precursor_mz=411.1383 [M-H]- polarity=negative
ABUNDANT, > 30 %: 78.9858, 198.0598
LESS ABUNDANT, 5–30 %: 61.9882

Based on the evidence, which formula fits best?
C22H24N2O4S
Anyone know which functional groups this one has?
amide, aniline nitrogen, sulfonamide, benzene ring, furan
Identify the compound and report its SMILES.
Cc1ccc(N(Cc2ccc(C(=O)NCc3ccco3)cc2)S(C)(=O)=O)cc1C
Instrument:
Orbitrap ID-X
Which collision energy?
30% (normalized)
